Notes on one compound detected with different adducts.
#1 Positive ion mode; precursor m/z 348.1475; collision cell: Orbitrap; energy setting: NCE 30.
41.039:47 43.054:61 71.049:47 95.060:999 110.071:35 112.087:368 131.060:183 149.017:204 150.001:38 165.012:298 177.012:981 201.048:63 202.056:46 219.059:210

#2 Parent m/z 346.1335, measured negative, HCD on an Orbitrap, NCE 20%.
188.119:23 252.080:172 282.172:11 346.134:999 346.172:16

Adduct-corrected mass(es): 347.1402 from 348.1475 as [M+H]+; 347.1408 from 346.1335 as [M-H]-.
1. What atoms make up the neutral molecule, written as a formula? C16H21N5O2S
2. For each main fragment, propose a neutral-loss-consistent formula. from the [M+H]+ precursor, 219.059 C11H11N2OS+, 177.012 C8H5N2OS+, 165.012 C7H5N2OS+, 112.087 C5H10N3+, 95.060 C5H7N2+
3. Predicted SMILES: CCCCNc1cc(C#N)ccc1S(=O)(=O)NCCc1cn[nH]c1
